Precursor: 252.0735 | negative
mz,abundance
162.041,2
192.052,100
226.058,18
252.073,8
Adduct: [M-H]-
Neutral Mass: 253.0811
Formula: C9H11N5O4
Fragments: 192.052 C7H6N5O2-
Smiles: Nc1nc(=O)c2nc(C(O)C(O)CO)cnc2[nH]1
Name: neopterin
Instrument: Orbitrap ID-X
Collision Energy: NCE 20
